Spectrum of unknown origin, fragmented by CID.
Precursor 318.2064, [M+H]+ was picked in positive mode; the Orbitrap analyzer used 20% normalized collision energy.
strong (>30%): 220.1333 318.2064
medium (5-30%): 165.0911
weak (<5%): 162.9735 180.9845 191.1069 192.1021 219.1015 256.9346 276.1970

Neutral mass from [M+H]+: 318.2064 - 1.0073 = 317.1991 Da.
Filtering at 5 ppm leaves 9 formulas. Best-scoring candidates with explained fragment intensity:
C19H27NO3 +0.1 ppm, 85%
C9H25F2N7O3 +1.4 ppm, 21%
C14H28ClN5O +2.8 ppm, 68%
C12H24FN7O2 +5.0 ppm, 75%
Most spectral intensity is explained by C19H27NO3; it sits at +0.1 ppm with RDBE 7.
Fragment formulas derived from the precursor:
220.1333 C13H18NO2+, loss of C6H10O
165.0911 C10H13O2+, loss of C9H15NO
Give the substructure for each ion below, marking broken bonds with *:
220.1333 *CC1c2cc(OC)c(OC)cc2CCN1C*
165.0911 *CCc1cc(OC)c(OC)cc1*
What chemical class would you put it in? Tetrahydroisoquinolines
With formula C19H27NO3, the structure that explains the spectrum is COc1cc2c(cc1OC)C1CC(=O)C(CC(C)C)CN1CC2.
